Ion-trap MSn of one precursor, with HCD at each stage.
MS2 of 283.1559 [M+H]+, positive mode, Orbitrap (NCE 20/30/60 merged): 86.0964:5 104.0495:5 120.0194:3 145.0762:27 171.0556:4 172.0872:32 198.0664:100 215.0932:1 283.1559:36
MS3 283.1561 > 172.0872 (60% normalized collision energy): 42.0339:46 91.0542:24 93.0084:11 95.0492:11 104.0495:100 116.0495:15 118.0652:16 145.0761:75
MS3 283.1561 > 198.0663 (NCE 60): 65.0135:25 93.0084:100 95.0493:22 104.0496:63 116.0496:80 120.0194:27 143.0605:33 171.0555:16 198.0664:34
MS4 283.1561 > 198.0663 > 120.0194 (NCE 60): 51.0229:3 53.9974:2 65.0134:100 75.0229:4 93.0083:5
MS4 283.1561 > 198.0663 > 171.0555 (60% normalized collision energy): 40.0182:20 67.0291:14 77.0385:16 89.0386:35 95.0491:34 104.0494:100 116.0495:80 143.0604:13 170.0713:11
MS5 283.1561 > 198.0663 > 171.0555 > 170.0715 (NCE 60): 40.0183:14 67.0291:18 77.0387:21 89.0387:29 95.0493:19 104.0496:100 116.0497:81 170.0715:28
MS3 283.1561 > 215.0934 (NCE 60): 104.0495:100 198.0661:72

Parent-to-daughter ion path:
C16H19N4O+ -(C6H9NO)-> C10H10N3+
C16H19N4O+ -(C5H11N)-> C11H8N3O+ -(C6H6)-> C5H2N3O+
C16H19N4O+ -(C5H11N)-> C11H8N3O+ -(CHN)-> C10H7N2O+
C16H19N4O+ -(C5H8)-> C11H11N4O+
{"formula": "C16H18N4O", "smiles": "CC1(NC(=O)Nc2cnc(-c3ccccc3)nc2)CCC1"}
